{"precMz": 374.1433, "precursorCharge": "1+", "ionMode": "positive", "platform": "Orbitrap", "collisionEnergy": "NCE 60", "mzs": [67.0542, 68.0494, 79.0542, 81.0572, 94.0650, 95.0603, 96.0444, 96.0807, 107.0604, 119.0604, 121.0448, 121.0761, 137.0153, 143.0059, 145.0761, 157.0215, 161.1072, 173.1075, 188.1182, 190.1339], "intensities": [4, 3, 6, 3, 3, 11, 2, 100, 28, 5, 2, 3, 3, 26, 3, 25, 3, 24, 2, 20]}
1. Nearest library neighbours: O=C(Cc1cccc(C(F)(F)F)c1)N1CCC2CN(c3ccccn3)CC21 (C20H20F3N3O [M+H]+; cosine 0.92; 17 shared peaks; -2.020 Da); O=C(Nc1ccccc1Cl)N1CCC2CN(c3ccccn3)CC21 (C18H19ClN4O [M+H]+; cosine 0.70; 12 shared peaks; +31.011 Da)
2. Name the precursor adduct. [M+H]+
3. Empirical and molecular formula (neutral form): C20H21ClFN3O
4. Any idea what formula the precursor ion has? C20H22ClFN3O+
5. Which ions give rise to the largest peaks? 190.1339 C11H16N3+; 173.1075 C11H13N2+; 157.0215 C8H7ClF+; 143.0059 C7H5ClF+; 107.0604 C6H7N2+; 96.0807 C6H10N+; 95.0603 C5H7N2+; 79.0542 C6H7+
6. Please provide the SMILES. O=C(CCc1ccc(F)c(Cl)c1)N1CCC2CN(c3ccccn3)CC21
